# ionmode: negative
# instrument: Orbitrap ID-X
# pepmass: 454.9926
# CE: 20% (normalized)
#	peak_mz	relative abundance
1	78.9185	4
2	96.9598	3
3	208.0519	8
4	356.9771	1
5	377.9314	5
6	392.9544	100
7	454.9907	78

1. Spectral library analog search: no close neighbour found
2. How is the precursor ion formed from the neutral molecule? [M-H]-
3. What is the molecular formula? C17H15BrClFN4O3
4. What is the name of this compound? Selumetinib
5. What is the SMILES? Cn1cnc2c(F)c(Nc3ccc(Br)cc3Cl)c(C(=O)NOCCO)cc21
